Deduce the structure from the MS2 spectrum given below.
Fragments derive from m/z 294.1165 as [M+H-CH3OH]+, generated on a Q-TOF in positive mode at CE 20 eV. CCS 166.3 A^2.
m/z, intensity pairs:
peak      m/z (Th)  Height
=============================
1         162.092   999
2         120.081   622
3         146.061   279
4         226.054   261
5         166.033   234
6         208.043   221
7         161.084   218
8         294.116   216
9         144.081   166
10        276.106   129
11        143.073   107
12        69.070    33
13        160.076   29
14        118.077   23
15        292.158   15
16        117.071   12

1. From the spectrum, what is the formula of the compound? C16H23NO4S
2. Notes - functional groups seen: amide, sulfone, methoxy, benzene ring
3. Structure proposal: COC(C)c1cccc(NC(=O)CS(=O)(=O)C2CCCC2)c1
4. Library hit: 2-(cyclopentanesulfonyl)-N-[3-(1-methoxyethyl)phenyl]acetamide
